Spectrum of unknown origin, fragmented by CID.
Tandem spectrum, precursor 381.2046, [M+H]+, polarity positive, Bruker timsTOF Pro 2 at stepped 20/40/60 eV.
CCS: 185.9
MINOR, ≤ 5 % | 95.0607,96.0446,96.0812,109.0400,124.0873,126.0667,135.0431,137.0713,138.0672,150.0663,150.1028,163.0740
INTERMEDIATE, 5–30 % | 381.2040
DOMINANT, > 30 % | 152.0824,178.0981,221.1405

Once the [M+H]+ adduct is accounted for, M = 381.2046 - 1.0073 = 380.1973 Da.
Of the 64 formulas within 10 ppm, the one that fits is C20H24N6O2 (+3.3 ppm, RDBE 12).
Interpreting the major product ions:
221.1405 C11H17N4O+, loss of C9H8N2O
178.0981 C9H12N3O+, loss of C11H13N3O
152.0824 C7H10N3O+, loss of C13H15N3O
109.0400 C5H5N2O+, loss of C15H20N4O
Likely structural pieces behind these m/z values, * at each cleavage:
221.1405 *C(C)N1CCN(c2nccc(OC)n2)CC1
178.0981 *CCN(CC*)c1nccc(OC)n1
109.0400 *c1nccc(OC)n1
Best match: 4-methoxy-2-(4-{1-[3-(2-methylphenyl)-1,2,4-oxadiazol-5-yl]ethyl}piperazin-1-yl)pyrimidine (C20H24N6O2), SMILES COc1ccnc(N2CCN(C(C)c3nc(-c4ccccc4C)no3)CC2)n1
